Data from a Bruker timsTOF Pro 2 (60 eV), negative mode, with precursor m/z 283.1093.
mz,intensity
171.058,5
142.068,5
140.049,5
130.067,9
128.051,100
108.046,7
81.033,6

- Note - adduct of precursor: [M-H]-
- Which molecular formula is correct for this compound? C16H16N2O3
- Peak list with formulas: 130.067 C9H8N-; 128.051 C9H6N-; 108.046 C6H6NO-
- 2D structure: O=C(NC1(C(=O)O)CCCC1)c1ccc2ncccc2c1
